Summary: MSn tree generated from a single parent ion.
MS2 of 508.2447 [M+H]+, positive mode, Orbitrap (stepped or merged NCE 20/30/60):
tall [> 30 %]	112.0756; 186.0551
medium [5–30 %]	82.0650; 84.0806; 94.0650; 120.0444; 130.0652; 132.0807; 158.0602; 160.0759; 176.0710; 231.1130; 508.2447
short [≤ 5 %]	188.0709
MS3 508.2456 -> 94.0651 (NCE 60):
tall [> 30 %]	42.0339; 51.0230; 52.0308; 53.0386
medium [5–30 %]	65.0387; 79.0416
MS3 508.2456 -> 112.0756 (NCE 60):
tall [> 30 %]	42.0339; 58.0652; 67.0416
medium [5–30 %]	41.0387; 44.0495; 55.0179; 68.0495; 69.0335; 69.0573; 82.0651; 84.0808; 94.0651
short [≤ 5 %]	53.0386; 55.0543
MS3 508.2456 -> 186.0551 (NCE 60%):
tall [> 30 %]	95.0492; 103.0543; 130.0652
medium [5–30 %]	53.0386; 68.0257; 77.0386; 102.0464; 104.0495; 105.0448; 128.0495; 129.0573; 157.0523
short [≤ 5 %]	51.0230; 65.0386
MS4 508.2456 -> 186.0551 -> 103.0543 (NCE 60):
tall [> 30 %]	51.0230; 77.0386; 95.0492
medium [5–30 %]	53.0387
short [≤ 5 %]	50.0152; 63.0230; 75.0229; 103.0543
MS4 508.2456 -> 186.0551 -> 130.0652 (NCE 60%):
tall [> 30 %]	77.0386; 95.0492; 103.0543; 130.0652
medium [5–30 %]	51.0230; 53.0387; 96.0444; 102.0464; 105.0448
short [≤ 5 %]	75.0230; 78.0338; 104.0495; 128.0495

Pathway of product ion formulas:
C29H30N7O2+ -(C23H22N6O2)-> C6H8N+
C29H30N7O2+ -(C23H20N6O)-> C6H10NO+
C29H30N7O2+ -(C18H22N6)-> C11H8NO2+ -(C2O2)-> C9H8N+
{"formula": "C29H29N7O2", "class": "Benzene and substituted derivatives / Anilides", "name": "JNK-IN-8", "smiles": "c1c(NC(=O)C=CCN(C)C)cccc1C(=O)Nc1ccc(Nc2nccc(-c3cccnc3)n2)c(C)c1"}
